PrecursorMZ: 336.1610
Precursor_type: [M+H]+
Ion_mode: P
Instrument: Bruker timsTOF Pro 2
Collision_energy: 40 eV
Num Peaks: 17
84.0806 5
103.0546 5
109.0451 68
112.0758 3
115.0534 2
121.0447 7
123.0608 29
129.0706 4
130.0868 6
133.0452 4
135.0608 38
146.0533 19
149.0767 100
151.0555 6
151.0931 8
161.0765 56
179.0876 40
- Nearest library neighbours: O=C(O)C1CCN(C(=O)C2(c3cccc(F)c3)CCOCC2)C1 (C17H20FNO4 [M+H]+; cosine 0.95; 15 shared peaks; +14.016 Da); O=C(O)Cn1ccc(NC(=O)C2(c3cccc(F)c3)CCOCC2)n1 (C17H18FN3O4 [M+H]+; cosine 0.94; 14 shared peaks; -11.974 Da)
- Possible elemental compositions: C18H22FNO4 (+1.3 ppm), C14H27ClN3O2P (+2.3 ppm), C16H27F2NS2 (-4.7 ppm); 41 CHNOPSFCl formulas within 10 ppm
- Proposed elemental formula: C18H22FNO4
- Top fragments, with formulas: 179.0876 C11H12FO+, 161.0765 C11H10F+, 149.0767 C10H10F+, 135.0608 C9H8F+, 109.0451 C7H6F+
- Which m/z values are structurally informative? 109.0451 = fluorobenzyl
- Structure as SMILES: CC1(C(=O)O)CCN(C(=O)C2(c3cccc(F)c3)CCOCC2)C1
